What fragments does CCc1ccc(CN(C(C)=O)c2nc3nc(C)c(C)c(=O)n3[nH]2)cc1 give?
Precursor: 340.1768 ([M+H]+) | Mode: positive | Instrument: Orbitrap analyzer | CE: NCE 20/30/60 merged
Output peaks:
91.054,28[C7H7+]  117.069,9[C9H9+]  119.085,100[C9H11+]  161.059,4  180.088,4[C7H10N5O+]
222.098,7[C9H12N5O2+]  298.166,5[C16H20N5O+]  340.176,9[C18H22N5O2+]
